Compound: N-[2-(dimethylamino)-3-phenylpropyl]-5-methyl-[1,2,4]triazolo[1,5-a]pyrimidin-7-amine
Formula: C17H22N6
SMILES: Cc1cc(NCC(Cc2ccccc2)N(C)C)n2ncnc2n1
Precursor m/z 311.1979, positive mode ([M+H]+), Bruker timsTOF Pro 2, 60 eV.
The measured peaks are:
65.039 (4, C5H5+), 91.055 (100, C7H7+), 105.070 (3, C8H9+), 109.051 (6), 115.055 (7, C9H7+), 117.070 (4, C9H9+), 132.081 (3, C9H10N+), 133.089 (7, C9H11N+), 148.075 (4), 148.113 (5, C10H14N+), 162.077 (3, C7H8N5+)
